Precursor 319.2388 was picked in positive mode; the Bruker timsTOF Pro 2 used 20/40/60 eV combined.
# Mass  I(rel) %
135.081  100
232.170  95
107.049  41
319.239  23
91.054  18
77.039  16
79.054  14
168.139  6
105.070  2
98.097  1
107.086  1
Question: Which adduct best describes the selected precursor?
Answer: [M+H]+
Question: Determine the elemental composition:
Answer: C19H30N2O2
Question: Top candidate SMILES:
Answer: CCCNC(=O)C1(NCc2cccc(OCC)c2)CCCCC1
Question: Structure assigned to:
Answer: 1-{[(3-ethoxyphenyl)methyl]amino}-N-propylcyclohexane-1-carboxamide
